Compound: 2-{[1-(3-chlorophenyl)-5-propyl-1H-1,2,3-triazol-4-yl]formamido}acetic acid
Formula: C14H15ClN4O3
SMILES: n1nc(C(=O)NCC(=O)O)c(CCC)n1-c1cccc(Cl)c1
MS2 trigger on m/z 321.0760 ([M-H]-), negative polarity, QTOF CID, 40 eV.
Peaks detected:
192.059 100
100.004 81 C3H2NO3-
126.012 79
163.020 76
220.053 29
109.076 23
191.015 11
156.081 10
191.010 6
220.068 4
114.018 3
206.024 3
Ion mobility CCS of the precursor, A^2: 174.4
